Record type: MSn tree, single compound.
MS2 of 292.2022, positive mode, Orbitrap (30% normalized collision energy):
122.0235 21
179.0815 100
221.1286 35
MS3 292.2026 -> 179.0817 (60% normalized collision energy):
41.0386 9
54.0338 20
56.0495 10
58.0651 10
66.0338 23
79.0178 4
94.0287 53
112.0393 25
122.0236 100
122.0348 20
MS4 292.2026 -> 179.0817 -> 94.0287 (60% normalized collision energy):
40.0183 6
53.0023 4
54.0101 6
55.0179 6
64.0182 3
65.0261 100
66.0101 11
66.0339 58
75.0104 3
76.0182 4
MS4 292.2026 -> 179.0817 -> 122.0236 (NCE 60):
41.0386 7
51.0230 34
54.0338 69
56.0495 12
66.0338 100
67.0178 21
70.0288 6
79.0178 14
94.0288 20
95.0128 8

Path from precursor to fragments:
C16H26N3O2+ -(C7H15N)-> C9H11N2O2+ -(C4H7NO)-> C5H4NO+
C16H26N3O2+ -(C7H15N)-> C9H11N2O2+ -(C3H7N)-> C6H4NO2+
Q: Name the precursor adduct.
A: [M+H]+
Q: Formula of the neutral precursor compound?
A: C16H25N3O2
Q: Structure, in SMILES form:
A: O(c1ccc(C(=O)NCC(C)N(C)C2CC2)cn1)C(C)C
